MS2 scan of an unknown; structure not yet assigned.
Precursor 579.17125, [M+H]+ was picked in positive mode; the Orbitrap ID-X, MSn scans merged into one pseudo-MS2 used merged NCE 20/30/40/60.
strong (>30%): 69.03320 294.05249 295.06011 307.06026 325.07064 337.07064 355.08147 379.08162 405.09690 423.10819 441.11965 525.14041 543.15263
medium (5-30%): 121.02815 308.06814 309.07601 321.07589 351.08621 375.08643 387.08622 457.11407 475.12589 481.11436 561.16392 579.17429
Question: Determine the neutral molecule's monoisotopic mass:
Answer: 578.1636
Question: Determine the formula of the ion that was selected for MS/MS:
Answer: C27H31O14+
Question: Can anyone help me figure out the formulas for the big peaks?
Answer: 525.14041 C27H25O11+, 441.11965 C23H21O9+, 423.10819 C23H19O8+, 405.09690 C23H17O7+, 337.07064 C19H13O6+
Question: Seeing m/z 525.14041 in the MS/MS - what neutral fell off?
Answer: H6O3
Question: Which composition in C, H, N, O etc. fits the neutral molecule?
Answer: C27H30O14
Question: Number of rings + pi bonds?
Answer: 13
Question: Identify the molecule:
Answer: Isoviolanthin
Question: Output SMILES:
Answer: C1(CO)OC(c2c(O)c(C3OC(C)C(O)C(O)C3O)c(O)c3c(=O)cc(-c4ccc(O)cc4)oc23)C(O)C(O)C1O
